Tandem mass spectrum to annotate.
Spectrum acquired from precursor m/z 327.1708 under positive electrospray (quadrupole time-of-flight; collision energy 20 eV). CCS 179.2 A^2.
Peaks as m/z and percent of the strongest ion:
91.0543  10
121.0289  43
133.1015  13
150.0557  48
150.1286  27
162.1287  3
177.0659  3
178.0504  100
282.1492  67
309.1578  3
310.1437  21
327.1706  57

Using [M+H]+, the arithmetic 327.1708 - 1.0073 gives 326.1635 Da for M.
Within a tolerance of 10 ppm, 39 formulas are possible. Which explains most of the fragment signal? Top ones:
C12H22N8OS -0.6 ppm, 99%
C19H22N2O3 +1.5 ppm, 100%
C14H23ClN6O +4.1 ppm, 100%
C13H23N6O2P +4.6 ppm, 100%
C12H19FN8O2 +6.2 ppm, 100%
Fragment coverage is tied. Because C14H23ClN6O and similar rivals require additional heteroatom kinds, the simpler C19H22N2O3 is chosen (+1.5 ppm; RDBE 10).
Interpretation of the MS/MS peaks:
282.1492 C18H20NO2+, loss of formamide (or NH3 + CO) (CH3NO)
178.0504 C9H8NO3+, loss of C10H15N
150.1286 C10H16N+, loss of C9H7NO3
150.0557 C8H8NO2+, loss of C11H15NO
121.0289 C7H5O2+, loss of C12H18N2O
Q: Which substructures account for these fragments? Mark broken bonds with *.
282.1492 *COc1ccccc1C(=O)NCC(CC)c1ccccc1
178.0504 *C(=O)c1ccccc1OCC(N)=O
150.1286 *NCC(CC)c1ccccc1
150.0557 *c1ccccc1OCC(N)=O
What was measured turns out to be CCC(CNC(=O)c1ccccc1OCC(N)=O)c1ccccc1, i.e. C19H22N2O3.
